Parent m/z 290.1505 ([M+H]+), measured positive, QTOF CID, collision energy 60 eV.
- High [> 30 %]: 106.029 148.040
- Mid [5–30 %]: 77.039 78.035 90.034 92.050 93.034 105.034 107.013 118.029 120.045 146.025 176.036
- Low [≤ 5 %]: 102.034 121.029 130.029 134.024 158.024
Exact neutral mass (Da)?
289.1426
Deduce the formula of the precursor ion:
C15H20N3O3+
Fragment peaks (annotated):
176.036 C9H6NO3+; 148.040 C8H6NO2+; 120.045 C7H6NO+; 106.029 C6H4NO+; 105.034 C7H5O+; 93.034 C6H5O+; 92.050 C6H6N+; 78.035 C5H4N+
Formula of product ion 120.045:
C7H6NO+
The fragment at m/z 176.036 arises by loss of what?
C6H14N2
Key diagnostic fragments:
105.034 = benzoyl, 77.039 = phenyl
Neutral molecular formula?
C15H19N3O3
What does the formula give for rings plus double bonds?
8
Which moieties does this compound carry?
amide; lactam; primary amine; benzene ring; piperidine
Q: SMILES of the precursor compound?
CC1CN(C(=O)c2cccc3c2OCC(=O)N3)CCC1N
